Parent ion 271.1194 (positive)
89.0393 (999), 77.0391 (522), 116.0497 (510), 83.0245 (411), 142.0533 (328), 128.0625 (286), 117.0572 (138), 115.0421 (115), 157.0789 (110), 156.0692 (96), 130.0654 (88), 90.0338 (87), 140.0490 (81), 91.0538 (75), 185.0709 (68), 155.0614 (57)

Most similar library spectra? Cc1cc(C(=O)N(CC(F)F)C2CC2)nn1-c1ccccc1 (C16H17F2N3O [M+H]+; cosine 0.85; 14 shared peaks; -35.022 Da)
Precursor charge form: [M+H]+
Monoisotopic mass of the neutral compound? 270.1117
Which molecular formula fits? C14H14N4O2
Predicted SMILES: COCc1noc(-c2cc(C)n(-c3ccccc3)n2)n1
Which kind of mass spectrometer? Bruker timsTOF Pro 2
Energy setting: 60 eV
CCS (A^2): 162.5
